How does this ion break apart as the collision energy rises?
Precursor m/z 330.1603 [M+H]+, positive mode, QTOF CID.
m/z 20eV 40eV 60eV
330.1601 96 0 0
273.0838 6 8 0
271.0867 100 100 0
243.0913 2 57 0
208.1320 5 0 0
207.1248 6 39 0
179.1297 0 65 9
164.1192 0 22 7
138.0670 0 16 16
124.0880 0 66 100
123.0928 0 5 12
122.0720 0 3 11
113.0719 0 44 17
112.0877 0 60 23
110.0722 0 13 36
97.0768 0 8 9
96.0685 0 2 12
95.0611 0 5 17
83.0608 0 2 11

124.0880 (C6H10N3+) becomes the base peak at high energy, while 271.0867 (C10H15N4O3S+) holds that role at low energy.
Assign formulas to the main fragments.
271.0867 C10H15N4O3S+; 243.0913 C9H15N4O2S+; 207.1248 C10H15N4O+; 179.1297 C9H15N4+; 164.1192 C9H14N3+; 138.0670 C6H8N3O+; 124.0880 C6H10N3+; 123.0928 C7H11N2+
Chemical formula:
C13H23N5O3S
Structure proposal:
CCN(C)S(=O)(=O)NC1CCCN(c2cc(C)nn2C)C1=O
